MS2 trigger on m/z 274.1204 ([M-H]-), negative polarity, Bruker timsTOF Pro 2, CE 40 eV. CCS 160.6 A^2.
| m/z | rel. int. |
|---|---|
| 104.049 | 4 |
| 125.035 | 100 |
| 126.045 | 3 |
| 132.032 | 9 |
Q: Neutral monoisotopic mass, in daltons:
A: 275.1270
Q: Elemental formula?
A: C14H17N3O3
Q: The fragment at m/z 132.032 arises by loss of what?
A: C7H12NO2
Q: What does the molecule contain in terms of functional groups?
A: amide; imide; pyridine
Q: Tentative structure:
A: CCCN(C(=O)c1ccncc1)C1CC(=O)N(C)C1=O
